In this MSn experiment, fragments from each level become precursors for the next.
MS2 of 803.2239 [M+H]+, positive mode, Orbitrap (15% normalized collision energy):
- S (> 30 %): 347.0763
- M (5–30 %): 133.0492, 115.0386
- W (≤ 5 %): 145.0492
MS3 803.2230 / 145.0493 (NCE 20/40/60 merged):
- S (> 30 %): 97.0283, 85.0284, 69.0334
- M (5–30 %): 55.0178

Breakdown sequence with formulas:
C34H43O22+, minus C28H34O18 gives C6H9O4+
1. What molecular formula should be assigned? C34H42O22
2. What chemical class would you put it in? Flavonoid glycosides
3. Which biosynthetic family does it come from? Shikimates and Phenylpropanoids > Flavonoids > Flavonols
4. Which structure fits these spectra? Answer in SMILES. c1(OC)c(O)cc2oc(-c3ccc(O)c(OC)c3)c(OC3OC(COC4OC(CO)C(O)C(O)C4O)C(O)C(O)C3OC3OCC(O)(CO)C3O)c(=O)c2c1O
5. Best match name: 3-O-[b-D-Apiofuranosyl-(1-2)-[b-D-glucopyranosyl-(
6. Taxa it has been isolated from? Spinacia oleracea
